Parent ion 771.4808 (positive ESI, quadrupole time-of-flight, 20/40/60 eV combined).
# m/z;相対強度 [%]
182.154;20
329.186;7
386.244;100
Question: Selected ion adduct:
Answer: [2M+H]+
Question: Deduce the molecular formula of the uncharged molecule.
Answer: C22H31N3O3
Question: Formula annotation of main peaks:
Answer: 386.244 C22H32N3O3+; 329.186 C19H25N2O3+; 182.154 C11H20NO+
Question: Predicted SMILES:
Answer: C1CC(CC2CCCN(CC(=O)Nc3cccc(C(=O)NC4CC4)c3)C2)CO1
